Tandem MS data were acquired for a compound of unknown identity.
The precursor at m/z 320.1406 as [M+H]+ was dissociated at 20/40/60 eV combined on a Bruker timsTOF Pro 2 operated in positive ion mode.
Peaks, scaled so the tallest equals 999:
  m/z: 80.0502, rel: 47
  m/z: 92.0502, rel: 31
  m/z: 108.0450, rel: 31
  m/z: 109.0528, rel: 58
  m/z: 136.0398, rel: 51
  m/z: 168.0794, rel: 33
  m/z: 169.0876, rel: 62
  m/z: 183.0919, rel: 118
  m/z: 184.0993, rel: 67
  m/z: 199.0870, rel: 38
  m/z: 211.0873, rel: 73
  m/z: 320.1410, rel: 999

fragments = 211.0873 C13H11N2O+; 184.0993 C12H12N2+; 183.0919 C12H11N2+; 169.0876 C12H11N+; 109.0528 C6H7NO+
formula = C19H17N3O2
rdbe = 13
smiles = Cn1ccc(C(=O)Nc2ccc(Cc3ccncc3)cc2)cc1=O
